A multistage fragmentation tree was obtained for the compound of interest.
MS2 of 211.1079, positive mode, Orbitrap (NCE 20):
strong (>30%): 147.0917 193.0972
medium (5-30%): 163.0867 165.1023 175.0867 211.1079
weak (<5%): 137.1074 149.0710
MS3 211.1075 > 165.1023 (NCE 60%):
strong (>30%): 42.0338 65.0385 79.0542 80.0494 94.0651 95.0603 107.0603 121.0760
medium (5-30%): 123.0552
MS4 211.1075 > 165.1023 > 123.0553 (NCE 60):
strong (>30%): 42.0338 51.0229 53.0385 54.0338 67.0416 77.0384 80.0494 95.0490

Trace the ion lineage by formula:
C10H15N2O3+ -(CH2O2)-> C9H13N2O+ -(C3H6)-> C6H7N2O+
1. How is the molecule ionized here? [M+H]+
2. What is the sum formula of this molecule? C10H14N2O3
3. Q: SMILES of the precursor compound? Cn1cc(C(=O)O)c(C2CCOCC2)n1
